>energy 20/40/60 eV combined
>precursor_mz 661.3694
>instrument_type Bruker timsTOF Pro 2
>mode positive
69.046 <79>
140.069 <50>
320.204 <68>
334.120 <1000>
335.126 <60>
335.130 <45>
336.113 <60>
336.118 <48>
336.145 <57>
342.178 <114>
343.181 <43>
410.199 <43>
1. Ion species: [2M+Na]+
2. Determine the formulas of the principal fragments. 342.178 C17H25N3NaO3+, 69.046 C3H5N2+
3. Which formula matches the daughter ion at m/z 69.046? C3H5N2+
4. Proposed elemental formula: C17H25N3O3
5. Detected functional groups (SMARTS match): amide, urea, benzene ring
6. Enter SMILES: CC(C)NC(=O)NCCc1ccc(OCC(=O)NC2CC2)cc1
